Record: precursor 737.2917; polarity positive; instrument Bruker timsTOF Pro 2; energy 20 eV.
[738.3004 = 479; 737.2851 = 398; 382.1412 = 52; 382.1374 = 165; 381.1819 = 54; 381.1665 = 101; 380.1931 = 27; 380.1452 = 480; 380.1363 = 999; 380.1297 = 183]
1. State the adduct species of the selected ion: [2M+Na]+
2. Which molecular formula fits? C19H23N3O2S
3. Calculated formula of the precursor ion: C38H46N6NaO4S2+
